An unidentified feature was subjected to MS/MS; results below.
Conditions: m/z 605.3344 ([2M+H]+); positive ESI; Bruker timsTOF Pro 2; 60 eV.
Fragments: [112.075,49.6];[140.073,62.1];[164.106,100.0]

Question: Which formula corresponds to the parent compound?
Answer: C17H22N2O3
Question: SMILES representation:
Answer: C(=O)(NC1(c2cccc(OC)c2)CC1)C1CCN(C)C(=O)C1
